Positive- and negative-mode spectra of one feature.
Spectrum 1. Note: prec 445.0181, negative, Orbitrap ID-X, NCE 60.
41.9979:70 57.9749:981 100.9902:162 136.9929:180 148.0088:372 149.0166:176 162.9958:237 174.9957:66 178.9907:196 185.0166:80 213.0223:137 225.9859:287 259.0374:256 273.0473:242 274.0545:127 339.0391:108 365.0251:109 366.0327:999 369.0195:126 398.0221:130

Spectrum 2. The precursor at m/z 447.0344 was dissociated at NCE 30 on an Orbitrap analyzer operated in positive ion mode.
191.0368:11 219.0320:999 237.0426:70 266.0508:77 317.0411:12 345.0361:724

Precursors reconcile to 446.0254 from 445.0181 as [M-H]-, 446.0271 from 447.0344 as [M+H]+.
Formula: C19H15ClN4O3S2
Fragments: from the [M+H]+ precursor, 345.0361 C16H13N2O3S2+, 219.0320 C11H8ClN2O+
Name: 3-[(4-chloro-1H-pyrazol-1-yl)methyl]-N-[6-(methylsulfonyl)-1,3-benzothiazol-2-yl]benzamide
Smiles: CS(=O)(=O)c1ccc2nc(NC(=O)c3cccc(Cn4cc(Cl)cn4)c3)sc2c1
